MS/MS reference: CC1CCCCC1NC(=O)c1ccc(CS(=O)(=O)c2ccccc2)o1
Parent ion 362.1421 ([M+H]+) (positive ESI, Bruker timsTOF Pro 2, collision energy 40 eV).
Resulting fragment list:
79.019 <0.08> C5H3O+; 81.034 <1.00> C5H5O+; 83.050 <0.05> C5H7O+; 95.086 <0.13> C7H11+; 96.045 <0.16> C5H6NO+; 97.102 <0.06> C7H13+; 108.021 <0.05> C6H4O2+; 124.040 <0.83> C6H6NO2+; 192.139 <0.09> C12H18NO+; 202.124 <0.03> C13H16NO+; 220.134 <0.17> C13H18NO2+; 221.142 <0.12> C13H19NO2+
